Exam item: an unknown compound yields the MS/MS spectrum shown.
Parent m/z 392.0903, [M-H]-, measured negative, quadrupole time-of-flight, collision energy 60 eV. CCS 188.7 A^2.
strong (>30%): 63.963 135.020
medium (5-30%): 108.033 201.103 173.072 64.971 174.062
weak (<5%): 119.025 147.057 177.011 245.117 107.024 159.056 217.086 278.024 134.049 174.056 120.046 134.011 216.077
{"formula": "C15H18F3N3O4S", "smiles": "O=C(Nc1ccc(OCC(F)(F)F)nc1)N1CCC2CCC(C1)S2(=O)=O"}
